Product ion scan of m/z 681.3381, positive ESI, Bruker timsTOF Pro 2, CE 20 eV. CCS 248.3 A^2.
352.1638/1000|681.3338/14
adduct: [2M+Na]+
formula: C18H23N3O3
fragments: 352.1638 C18H23N3NaO3+
